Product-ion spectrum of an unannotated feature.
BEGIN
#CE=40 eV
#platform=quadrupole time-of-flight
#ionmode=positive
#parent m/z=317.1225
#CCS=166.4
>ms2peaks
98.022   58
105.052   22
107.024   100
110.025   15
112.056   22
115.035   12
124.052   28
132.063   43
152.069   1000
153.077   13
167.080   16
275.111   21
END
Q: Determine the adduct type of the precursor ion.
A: [M+H]+
Q: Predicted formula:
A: C13H15F3N4O2
Q: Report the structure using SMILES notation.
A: CC(=O)N1CC(NC(=O)c2cncnc2)CCC1C(F)(F)F
